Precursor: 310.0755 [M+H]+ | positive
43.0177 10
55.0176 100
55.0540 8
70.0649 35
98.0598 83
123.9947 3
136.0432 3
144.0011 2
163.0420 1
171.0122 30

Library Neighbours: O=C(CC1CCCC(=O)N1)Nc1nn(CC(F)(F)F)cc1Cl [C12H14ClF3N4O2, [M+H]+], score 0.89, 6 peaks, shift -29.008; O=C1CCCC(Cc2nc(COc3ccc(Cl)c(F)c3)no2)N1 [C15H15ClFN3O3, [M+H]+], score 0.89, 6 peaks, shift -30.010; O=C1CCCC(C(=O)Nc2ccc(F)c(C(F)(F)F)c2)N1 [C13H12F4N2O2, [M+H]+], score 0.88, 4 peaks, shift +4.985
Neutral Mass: 309.0680
Formula: C14H13ClFN3O2
Fragments: 171.0122 C7H5ClFN2+; 98.0598 C5H8NO+; 70.0649 C4H8N+; 55.0176 C3H3O+; 43.0177 C2H3O+
Rdbe: 9
Groups: lactam, benzene ring, aryl fluoride, aryl chloride
Smiles: c1(-c2noc(CC3CCCC(=O)N3)n2)ccc(Cl)cc1F
Name: 6-{[3-(4-chloro-2-fluorophenyl)-1,2,4-oxadiazol-5-yl]methyl}piperidin-2-one
Instrument: Orbitrap ID-X
Collision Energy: NCE 60
